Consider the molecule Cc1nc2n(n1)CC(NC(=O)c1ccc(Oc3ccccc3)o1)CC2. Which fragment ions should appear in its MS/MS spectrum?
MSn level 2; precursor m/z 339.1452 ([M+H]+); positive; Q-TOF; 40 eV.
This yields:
Strong: 136.0875 187.0397. Medium: 131.0499 154.0983 179.0935. Weak: 77.0397 103.0554 110.0718 134.0723 339.1463.
